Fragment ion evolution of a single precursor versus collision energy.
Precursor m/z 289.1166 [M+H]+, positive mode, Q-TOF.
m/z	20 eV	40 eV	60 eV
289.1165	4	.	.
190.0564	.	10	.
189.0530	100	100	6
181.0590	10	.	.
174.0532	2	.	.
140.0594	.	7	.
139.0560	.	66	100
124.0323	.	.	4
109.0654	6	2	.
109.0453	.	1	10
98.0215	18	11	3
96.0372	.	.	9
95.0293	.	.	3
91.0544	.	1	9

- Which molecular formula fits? C13H15F3N2O2
- SMILES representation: C(NC(=O)NCC=C)(c1ccc(OC)cc1)C(F)(F)F
- Exam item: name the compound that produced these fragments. 3-(prop-2-en-1-yl)-1-[2,2,2-trifluoro-1-(4-methoxyphenyl)ethyl]urea
